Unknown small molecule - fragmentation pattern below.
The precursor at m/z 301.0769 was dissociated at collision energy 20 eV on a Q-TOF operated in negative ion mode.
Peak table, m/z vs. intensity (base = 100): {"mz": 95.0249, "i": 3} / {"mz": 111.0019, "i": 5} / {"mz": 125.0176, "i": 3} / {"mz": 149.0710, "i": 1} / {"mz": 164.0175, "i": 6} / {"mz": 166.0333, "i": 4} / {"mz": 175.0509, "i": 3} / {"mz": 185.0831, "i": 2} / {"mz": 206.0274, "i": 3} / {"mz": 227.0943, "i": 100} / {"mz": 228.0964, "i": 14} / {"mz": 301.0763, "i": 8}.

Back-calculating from [M-H]-, 301.0769 + 1.0073 yields a neutral mass of 302.0842 Da.
Tolerance 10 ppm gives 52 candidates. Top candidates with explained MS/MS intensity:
C14H14N4O2S +1.4 ppm, 89%
C11H15FN4O3S -2.4 ppm, 89%
C12H19N2O3PS -4.1 ppm, 88%
Tied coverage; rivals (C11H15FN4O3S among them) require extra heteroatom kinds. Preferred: C14H14N4O2S, +1.4 ppm, RDBE 10.
Fragment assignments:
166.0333 C8H8NOS-, loss of C6H5N3O
164.0175 C8H6NOS-, loss of C6H7N3O
111.0019 C4H3N2S-, loss of C10H10N2O2
Final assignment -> N-(3-acetamidophenyl)-2-(pyrimidin-2-ylsulfanyl)acetamide, C14H14N4O2S, CC(=O)Nc1cccc(NC(=O)CSc2ncccn2)c1
